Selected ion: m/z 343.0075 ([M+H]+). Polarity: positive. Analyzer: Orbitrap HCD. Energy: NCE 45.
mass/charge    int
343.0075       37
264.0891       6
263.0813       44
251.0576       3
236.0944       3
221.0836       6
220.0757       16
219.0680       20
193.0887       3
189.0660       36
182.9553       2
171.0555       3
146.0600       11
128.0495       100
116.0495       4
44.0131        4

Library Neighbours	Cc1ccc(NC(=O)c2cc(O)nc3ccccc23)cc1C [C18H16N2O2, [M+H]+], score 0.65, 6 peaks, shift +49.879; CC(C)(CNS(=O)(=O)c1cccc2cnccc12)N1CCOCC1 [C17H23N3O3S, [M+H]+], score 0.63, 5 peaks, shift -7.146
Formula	C16H11BrN2O2
Groups	amide, benzene ring, pyridine, aryl bromide
Smiles	c12ccccc1nc(Oc1ccc(Br)cc1)cc2C(N)=O
